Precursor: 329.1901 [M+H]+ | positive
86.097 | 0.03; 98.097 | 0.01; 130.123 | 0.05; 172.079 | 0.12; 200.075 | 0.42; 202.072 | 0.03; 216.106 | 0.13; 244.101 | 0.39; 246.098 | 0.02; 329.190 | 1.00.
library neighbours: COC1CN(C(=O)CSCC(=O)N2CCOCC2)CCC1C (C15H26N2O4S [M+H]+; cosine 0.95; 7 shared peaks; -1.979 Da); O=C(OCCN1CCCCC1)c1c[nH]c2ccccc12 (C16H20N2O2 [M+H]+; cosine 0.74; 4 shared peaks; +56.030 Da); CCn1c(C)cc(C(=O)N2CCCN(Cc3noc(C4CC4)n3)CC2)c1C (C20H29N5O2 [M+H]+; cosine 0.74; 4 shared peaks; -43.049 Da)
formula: C16H28N2O3S
groups: amide, methoxy, thioether, piperidine
smiles: COC1CN(C(=O)CSCC(=O)N2CCCCC2)CCC1C
instrument: Bruker timsTOF Pro 2
collision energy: 20 eV
ccs: 179.0
